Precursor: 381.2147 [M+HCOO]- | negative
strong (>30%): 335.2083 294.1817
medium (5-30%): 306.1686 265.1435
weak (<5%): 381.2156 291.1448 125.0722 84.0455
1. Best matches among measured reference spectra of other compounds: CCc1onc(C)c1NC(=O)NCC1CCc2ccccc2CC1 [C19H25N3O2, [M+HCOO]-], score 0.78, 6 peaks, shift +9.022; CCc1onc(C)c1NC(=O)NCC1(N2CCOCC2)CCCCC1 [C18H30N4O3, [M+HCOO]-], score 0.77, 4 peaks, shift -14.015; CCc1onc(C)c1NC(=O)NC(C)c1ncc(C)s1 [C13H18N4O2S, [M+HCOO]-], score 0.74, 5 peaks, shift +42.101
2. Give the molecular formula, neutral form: C17H28N4O3
3. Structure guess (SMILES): CCc1onc(C)c1NC(=O)NC1CCN(CC2CCOC2)CC1
4. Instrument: Bruker timsTOF Pro 2
5. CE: stepped 20/40/60 eV
6. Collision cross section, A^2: 201.8
